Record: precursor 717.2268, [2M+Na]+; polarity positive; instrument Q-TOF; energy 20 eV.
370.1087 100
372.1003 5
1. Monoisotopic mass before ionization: 347.1191
2. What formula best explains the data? C18H21NO4S
